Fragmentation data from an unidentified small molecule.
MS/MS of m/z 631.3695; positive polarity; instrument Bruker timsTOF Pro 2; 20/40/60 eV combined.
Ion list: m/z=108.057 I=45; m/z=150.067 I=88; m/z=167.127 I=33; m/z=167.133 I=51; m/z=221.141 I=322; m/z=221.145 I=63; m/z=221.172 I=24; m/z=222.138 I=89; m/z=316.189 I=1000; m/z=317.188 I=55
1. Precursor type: [2M+H]+
2. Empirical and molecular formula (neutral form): C15H21N7O
3. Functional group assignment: amide, pyrimidine
4. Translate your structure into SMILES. CC(C)c1nnc2n1CCN(C(=O)CCNc1ncccn1)C2
